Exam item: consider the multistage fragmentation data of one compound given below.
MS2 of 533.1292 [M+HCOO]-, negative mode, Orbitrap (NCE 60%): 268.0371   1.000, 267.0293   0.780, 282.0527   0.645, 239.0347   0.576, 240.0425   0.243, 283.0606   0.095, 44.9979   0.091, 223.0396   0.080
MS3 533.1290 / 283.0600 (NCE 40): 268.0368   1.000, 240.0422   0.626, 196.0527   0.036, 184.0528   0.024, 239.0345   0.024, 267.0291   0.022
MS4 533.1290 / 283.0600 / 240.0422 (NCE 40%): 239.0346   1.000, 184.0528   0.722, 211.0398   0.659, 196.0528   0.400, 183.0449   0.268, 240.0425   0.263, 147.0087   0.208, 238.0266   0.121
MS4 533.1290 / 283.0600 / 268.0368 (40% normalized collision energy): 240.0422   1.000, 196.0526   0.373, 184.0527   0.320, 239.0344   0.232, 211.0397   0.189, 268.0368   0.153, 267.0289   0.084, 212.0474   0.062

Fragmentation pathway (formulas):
C25H25O13-, minus C9H14O8 gives C16H11O5-, minus C2H3O gives C14H8O4-
C25H25O13-, minus C9H14O8 gives C16H11O5-, minus CH3 gives C15H8O5-
Formula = C24H24O11
Np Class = Shikimates and Phenylpropanoids > Isoflavonoids > Isoflavones
Smiles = c1cc(-c2coc3cc(OC4OC(COC(C)=O)C(O)C(O)C4O)c(OC)cc3c2=O)ccc1O
Name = 6''-O-ACETYLGLYCITIN
